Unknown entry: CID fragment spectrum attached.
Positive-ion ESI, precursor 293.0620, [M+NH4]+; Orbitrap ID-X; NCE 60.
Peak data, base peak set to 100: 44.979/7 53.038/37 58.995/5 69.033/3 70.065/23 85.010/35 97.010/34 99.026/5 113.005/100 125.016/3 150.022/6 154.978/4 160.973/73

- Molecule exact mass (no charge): 275.0286
- Formula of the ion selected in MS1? C10H17N2O4S2+
- Which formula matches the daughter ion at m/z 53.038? C4H5+
- What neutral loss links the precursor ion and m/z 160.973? C5H12N2O2
- Key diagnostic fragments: 70.065 = pyrrolinium (proline/pyrrolidine immonium)
- Formula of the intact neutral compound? C10H13NO4S2
- Ring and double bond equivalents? 5
- Functional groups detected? carboxylic acid, sulfonamide, pyrrolidine, thiophene
- Proposed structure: Cc1ccc(S(=O)(=O)N2CCCC2C(=O)O)s1
- Name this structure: 1-[(5-methylthiophen-2-yl)sulfonyl]pyrrolidine-2-carboxylic acid
